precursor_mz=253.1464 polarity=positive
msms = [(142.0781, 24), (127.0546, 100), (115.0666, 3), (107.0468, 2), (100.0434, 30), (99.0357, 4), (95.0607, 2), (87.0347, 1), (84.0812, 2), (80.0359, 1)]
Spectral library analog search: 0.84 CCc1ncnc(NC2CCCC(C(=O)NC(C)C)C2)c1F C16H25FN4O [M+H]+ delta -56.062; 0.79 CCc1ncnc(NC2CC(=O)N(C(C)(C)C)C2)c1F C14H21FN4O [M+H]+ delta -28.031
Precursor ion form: [M+H]+
Molecule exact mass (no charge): 252.1386
Possible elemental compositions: C14H21ClN2 (-0.8 ppm), C11H24O4S (-1.6 ppm), C12H17FN4O (+1.9 ppm), C15H16N4 (+6.5 ppm), C12H20N4S (-6.9 ppm); 12 CHNOPSFCl formulas within 10 ppm
What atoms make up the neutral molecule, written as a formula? C12H17FN4O
What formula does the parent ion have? C12H18FN4O+
Structure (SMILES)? CCc1ncnc(NC2CCC(=O)NC2C)c1F
Instrument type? Bruker timsTOF Pro 2
CE: 60 eV
CCS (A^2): 162.1
